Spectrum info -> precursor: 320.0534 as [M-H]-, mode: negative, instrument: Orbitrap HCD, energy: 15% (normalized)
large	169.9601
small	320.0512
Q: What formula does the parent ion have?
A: C14H14N3O2S2-
Q: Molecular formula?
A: C14H15N3O2S2
Q: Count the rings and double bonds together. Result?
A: 9
Q: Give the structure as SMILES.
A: COc1c(C)cnc(C[S+]([O-])c2nc3sccc3[nH]2)c1C
